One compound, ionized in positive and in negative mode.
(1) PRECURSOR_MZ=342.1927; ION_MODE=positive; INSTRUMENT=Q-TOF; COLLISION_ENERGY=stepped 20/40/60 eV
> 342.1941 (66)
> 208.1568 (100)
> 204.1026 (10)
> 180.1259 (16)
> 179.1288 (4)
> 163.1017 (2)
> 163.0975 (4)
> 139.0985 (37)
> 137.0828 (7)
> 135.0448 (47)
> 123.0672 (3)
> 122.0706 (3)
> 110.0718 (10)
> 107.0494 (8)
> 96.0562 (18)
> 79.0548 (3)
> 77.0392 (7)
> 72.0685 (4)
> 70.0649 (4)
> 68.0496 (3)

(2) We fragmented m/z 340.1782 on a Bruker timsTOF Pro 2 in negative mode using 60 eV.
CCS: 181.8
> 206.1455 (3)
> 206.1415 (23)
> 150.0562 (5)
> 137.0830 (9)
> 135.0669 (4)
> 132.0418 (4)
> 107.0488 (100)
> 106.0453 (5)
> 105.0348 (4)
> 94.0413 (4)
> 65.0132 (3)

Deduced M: 341.1854 from 342.1927 as [M+H]+; 341.1855 from 340.1782 as [M-H]-.
What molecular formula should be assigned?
C18H23N5O2
Exercise: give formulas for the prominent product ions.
from the [M-H]- precursor, 206.1455 C12H18N2O-, 106.0453 C7H6O-, 105.0348 C7H5O-, 94.0413 C4H4N3-
Candidate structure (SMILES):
Cc1ccc(C(=O)N2CCC(N(C)Cc3nccc(N)n3)C2)c(O)c1
